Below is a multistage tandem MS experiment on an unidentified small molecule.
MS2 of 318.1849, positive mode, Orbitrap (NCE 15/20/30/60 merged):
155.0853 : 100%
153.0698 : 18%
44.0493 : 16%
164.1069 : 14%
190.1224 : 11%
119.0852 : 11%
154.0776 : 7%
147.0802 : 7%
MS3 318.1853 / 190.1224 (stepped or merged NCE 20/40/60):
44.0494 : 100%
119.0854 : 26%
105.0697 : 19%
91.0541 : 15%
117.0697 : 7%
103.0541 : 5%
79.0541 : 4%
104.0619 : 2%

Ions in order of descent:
C22H24NO+, minus C10H8 gives C12H16NO+
adduct	[M+H]+
formula	C22H23NO
smiles	c1ccc(C)cc1CCC(=O)NC(C)c1cccc2ccccc12
name	(R)-N-(1-(naphthalen-1-yl)ethyl)-3-(m-tolyl)propanamide
